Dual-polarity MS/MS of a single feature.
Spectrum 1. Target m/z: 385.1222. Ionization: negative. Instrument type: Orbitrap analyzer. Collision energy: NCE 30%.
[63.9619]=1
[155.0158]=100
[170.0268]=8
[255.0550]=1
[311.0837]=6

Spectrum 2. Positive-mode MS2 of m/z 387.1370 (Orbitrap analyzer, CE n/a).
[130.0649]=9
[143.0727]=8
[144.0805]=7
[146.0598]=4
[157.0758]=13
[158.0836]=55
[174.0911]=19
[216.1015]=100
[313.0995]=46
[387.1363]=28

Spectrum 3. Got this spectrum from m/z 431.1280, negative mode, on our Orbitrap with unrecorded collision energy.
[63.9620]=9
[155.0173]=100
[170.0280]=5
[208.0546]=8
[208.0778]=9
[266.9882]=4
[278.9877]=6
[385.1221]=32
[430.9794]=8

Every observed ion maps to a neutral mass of 386.1295 from 385.1222 as [M-H]-, 386.1297 from 387.1370 as [M+H]+, 386.1298 from 431.1280 as [M+HCOO]-.
formula	C20H22N2O4S
class	Carboxylic acids and derivatives / Amino acids, peptides, and analogues
smiles	c1(S(=O)(=O)NC(Cc2c[nH]c3ccccc23)C(=O)OCC)ccc(C)cc1
